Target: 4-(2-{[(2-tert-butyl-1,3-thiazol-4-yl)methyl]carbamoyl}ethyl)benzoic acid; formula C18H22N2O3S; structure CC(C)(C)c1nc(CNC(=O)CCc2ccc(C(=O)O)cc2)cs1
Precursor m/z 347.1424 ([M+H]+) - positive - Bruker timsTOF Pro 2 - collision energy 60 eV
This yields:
data = [(70.996, 18), (77.039, 12, "C6H5+"), (79.055, 11, "C6H7+"), (98.006, 100, "C4H4NS+"), (103.055, 21, "C8H7+"), (105.071, 23, "C8H9+"), (107.050, 17, "C7H7O+"), (112.022, 10), (131.050, 11, "C9H7O+"), (135.045, 10, "C8H7O2+"), (149.060, 4, "C9H9O2+"), (154.069, 34, "C8H12NS+")]
